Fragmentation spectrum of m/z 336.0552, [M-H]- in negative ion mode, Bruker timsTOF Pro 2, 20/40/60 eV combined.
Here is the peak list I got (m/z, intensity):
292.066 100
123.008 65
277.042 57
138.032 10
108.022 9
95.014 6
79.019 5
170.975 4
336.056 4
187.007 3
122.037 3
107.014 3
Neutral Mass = 337.0620
Precursor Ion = C15H14NO6S-
Fragments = 292.066 C14H14NO4S-, 277.042 C13H11NO4S-, 108.022 C6H4O2-
Neutral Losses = CO2 (carbon dioxide) to 292.066
Formula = C15H15NO6S
Rdbe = 9
Groups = carboxylic acid, phenol, methoxy, aniline nitrogen, sulfonamide, benzene ring
Name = 2-[3-(2-hydroxy-5-methoxybenzenesulfonamido)phenyl]acetic acid
Smiles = COc1ccc(O)c(S(=O)(=O)Nc2cccc(CC(=O)O)c2)c1
